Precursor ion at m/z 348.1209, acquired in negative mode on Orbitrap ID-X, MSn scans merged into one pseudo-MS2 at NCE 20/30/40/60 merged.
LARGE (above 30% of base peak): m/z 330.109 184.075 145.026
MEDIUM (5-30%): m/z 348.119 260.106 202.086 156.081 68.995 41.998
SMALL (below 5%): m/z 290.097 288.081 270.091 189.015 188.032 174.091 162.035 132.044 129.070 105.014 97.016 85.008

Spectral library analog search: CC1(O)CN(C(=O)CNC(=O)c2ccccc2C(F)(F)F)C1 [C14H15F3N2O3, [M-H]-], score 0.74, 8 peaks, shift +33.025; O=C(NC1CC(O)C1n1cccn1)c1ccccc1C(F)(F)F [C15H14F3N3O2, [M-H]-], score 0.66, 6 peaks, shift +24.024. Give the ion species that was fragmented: [M-H]-. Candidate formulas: C19H18F3NO2 (-2.3 ppm), C12H23F3NO5P (+4.5 ppm), C14H16FN7O3 (-4.8 ppm); 39 CHNOPSFCl formulas within 5 ppm. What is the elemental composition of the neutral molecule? C19H18F3NO2. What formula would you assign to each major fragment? 330.109 C19H15F3NO-; 184.075 C12H10NO-; 145.026 C7H4F3-; 68.995 CF3-; 41.998 CNO-. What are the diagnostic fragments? 41.998 = cyanate. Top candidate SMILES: O=C(NCC1(O)CCc2ccccc2C1)c1ccccc1C(F)(F)F.
